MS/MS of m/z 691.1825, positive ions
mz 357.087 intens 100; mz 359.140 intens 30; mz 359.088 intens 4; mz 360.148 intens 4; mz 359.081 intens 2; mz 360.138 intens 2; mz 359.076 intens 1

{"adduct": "[2M+Na]+", "formula": "C14H17F3N2O2S", "instrument": "Bruker timsTOF Pro 2", "collision_energy": "20 eV", "ccs": "252.0"}
